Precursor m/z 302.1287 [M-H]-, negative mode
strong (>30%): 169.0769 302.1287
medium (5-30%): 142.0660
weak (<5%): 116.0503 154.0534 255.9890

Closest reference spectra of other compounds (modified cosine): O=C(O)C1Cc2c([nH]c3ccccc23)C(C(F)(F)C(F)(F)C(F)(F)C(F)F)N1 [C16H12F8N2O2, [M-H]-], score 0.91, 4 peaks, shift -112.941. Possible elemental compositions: C9H23FN3O5P (+0.1 ppm), C10H23ClFN3O4 (-0.4 ppm), C19H17N3O (-3.9 ppm); 14 CHNOPSFCl formulas within 5 ppm. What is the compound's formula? C19H17N3O. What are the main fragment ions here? 169.0769 C11H9N2-; 142.0660 C10H8N-; 116.0503 C8H6N-. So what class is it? Indoles and derivatives / Pyridoindoles. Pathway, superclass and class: Alkaloids; Anthranilic acid alkaloids. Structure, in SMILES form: CN1c2ccccc2C(=O)N2CCc3c([nH]c4ccccc34)C21. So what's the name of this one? Evodiamine. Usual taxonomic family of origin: Rutaceae. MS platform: Orbitrap ID-X. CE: NCE 20/45/60 merged.
